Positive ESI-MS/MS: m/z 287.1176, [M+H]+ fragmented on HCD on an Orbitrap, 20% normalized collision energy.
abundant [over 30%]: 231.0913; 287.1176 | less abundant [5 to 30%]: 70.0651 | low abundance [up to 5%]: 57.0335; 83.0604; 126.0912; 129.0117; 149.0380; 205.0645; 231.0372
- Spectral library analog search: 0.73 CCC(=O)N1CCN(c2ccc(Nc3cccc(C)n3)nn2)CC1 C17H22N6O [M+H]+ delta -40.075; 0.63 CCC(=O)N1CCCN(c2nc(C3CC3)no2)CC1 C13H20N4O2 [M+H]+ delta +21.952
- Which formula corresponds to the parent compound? C11H18N4O3S
- State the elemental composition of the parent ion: C11H19N4O3S+
- Fragment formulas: 231.0913 C8H15N4O2S+, 83.0604 C4H7N2+, 70.0651 C4H8N+, 57.0335 C3H5O+
- Which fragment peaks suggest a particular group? 70.0651 = pyrrolinium (proline/pyrrolidine immonium)
- Candidate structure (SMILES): N1(C(=O)CC)CCC(NS(=O)(=O)c2ccnn2C)C1
